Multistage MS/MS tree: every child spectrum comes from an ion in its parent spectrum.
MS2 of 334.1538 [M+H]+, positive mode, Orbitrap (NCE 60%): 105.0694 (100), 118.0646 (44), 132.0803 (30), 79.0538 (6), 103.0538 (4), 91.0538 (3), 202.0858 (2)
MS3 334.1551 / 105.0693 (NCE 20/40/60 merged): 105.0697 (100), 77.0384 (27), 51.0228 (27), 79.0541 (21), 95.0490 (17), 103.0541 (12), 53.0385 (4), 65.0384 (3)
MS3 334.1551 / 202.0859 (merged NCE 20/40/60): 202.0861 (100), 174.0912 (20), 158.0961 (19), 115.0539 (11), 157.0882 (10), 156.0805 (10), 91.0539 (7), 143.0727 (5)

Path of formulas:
C20H20N3O2+, minus C12H11N3O2 gives C8H9+
C20H20N3O2+, minus C8H8N2 gives C12H12NO2+
- Which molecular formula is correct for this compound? C20H19N3O2
- Give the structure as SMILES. C(CCN1Cc2ccccc2C1)Oc1cc(C#N)cc(C#N)c1OC
